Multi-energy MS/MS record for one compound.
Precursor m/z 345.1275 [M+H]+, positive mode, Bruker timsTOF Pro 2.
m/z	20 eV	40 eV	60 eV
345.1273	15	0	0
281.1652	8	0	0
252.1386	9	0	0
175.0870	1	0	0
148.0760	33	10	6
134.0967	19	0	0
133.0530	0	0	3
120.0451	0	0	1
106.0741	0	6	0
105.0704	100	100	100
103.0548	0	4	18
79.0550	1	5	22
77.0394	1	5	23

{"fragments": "148.0760 C9H10NO+, 134.0967 C9H12N+, 105.0704 C8H9+, 103.0548 C8H7+, 79.0550 C6H7+, 77.0394 C6H5+", "formula": "C18H20N2O3S", "smiles": "Cc1cccc(CS(=O)(=O)NCC(C)c2nc3ccccc3o2)c1"}
